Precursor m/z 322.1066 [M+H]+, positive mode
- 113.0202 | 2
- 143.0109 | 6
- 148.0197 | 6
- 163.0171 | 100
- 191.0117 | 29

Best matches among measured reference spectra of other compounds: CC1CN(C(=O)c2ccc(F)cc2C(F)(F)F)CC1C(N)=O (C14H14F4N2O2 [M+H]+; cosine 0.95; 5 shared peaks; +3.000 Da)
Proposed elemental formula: C14H15F4NO3
Which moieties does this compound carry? amide; alcohol; benzene ring; morpholine; trifluoromethyl; aryl fluoride
Best-matching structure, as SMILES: CC1COC(CO)CN1C(=O)c1ccc(F)cc1C(F)(F)F
Instrument: Bruker timsTOF Pro 2
CE: 60 eV
Collision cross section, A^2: 159.9
